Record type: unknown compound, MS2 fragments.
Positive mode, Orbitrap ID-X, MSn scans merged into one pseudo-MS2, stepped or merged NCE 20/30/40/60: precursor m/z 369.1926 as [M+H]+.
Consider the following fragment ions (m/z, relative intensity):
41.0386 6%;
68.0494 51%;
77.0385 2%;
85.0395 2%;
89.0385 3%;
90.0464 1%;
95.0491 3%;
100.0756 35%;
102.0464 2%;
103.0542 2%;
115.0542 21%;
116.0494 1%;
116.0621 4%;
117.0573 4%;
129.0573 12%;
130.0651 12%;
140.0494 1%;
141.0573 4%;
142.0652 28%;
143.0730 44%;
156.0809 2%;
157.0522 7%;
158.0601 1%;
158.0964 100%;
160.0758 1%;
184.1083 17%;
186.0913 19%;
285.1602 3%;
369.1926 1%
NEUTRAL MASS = 368.1848
PRECURSOR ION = C20H25N4O3+
FRAGMENTS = 186.0913 C12H12NO+, 184.1083 C8H14N3O2+, 158.0964 C11H12N+, 143.0730 C10H9N+, 142.0652 C10H8N+, 115.0542 C9H7+, 100.0756 C5H10NO+, 68.0494 C4H6N+
DIAGNOSTIC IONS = 130.0651 = indolylmethyl (quinolinium)
FORMULA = C20H24N4O3
RDBE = 11
GROUPS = amide; methoxy; benzene ring; indole; pyrrolidine
SMILES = CCc1cccc2c(CC(=O)N3CC(OC)CC3c3nnc(C)o3)c[nH]c12
